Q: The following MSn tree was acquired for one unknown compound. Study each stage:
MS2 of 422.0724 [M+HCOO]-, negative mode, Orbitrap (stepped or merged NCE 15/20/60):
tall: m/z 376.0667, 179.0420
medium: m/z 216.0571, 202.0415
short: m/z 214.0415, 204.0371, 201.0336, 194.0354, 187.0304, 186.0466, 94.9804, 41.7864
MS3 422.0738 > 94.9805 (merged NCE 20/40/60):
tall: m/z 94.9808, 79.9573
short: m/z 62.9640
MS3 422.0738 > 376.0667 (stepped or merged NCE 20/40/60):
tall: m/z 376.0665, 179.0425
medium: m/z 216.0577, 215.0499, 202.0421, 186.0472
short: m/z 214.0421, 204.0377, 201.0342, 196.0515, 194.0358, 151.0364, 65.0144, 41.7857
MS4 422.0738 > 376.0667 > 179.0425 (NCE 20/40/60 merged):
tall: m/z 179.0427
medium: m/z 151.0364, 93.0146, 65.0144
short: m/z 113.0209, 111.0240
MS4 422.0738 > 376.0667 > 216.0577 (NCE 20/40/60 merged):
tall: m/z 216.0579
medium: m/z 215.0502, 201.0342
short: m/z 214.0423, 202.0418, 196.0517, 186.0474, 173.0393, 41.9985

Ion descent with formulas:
C19H15ClF2N3O4- -(CH2O2)-> C18H13ClF2N3O2- -(C9H8ClNO2)-> C9H5F2N2-
C19H15ClF2N3O4- -(CH2O2)-> C18H13ClF2N3O2- -(C7H6ClFO)-> C11H7FN3O-
1. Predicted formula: C18H14ClF2N3O2
2. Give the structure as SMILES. O=C(NCC(O)c1cccc(Cl)c1)c1cn[nH]c1-c1c(F)cccc1F
